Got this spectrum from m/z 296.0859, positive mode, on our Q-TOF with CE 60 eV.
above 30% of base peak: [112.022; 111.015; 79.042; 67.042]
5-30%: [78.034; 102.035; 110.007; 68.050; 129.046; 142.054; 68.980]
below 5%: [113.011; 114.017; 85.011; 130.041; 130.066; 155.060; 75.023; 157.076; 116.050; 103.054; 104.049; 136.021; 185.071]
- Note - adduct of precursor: [M+H]+
- Determine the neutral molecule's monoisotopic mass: 295.0779
- Formula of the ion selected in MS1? C16H14N3OS+
- Assign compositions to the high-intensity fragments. 112.022 C5H6NS+; 111.015 C5H5NS+; 79.042 C5H5N+
- What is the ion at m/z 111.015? C5H5NS+
- How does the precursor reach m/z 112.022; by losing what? C11H8N2O
- What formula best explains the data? C16H13N3OS
- How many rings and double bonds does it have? 12
- Which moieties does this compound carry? lactam, nitrile, thioether, benzene ring, pyridine
- Suggested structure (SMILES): N#Cc1ccc(N2CCC(Sc3ccncc3)C2=O)cc1
- Name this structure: 4-[2-oxo-3-(pyridin-4-ylsulfanyl)pyrrolidin-1-yl]benzonitrile
